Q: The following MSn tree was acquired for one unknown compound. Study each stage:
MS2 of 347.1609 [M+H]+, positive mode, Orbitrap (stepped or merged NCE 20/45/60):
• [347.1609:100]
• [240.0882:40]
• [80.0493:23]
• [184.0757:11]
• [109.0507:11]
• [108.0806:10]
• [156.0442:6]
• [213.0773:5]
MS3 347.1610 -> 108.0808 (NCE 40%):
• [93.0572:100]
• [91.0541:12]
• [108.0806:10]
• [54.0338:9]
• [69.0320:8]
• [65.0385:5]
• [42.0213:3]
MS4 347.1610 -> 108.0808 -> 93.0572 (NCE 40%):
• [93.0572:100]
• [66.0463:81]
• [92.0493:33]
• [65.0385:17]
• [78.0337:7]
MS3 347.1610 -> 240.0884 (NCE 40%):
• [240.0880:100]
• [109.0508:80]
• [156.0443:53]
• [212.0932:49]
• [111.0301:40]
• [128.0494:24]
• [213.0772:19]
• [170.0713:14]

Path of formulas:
C19H19N6O+ -(C12H9N5O)-> C7H10N+ -(CH3)-> C6H7N+
C19H19N6O+ -(C7H9N)-> C12H10N5O+
Q: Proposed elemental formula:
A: C19H18N6O
Q: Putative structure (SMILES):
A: CC1=C(C(=O)Nc2ccccc2C)C(c2cccnc2)n2ncnc2N1
